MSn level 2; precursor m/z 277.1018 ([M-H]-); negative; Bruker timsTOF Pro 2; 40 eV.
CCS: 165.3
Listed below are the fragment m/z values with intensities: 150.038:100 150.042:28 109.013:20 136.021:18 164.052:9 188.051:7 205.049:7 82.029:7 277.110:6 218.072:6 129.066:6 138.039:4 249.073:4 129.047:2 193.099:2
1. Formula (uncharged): C14H18N2O2S
2. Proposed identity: N-(3,4-dihydro-2H-1-benzothiopyran-4-yl)-4-hydroxypyrrolidine-2-carboxamide
3. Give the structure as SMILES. O=C(NC1CCSc2ccccc21)C1CC(O)CN1
